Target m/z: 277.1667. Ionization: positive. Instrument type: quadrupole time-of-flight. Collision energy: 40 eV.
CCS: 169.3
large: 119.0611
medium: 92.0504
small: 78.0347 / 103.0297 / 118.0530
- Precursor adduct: [M+H]+
- Elemental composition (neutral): C14H20N4O2
- Formula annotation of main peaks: 119.0611 C7H7N2+, 92.0504 C6H6N+
- Structure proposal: OC1(CC(N)=O)CCCN(Cc2cc(C#N)n(C)c2)C1
